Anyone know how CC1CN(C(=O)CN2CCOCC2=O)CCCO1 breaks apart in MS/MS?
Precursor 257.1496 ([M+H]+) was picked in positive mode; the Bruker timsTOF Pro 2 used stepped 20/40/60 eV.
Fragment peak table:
big peaks:
86.0608 [C4H8NO+] 114.0554 [C5H8NO2+] 116.1074 [C6H14NO+] 142.0503 [C6H8NO3+]
small peaks:
257.1517 [C12H21N2O4+]
CCS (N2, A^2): 156.2
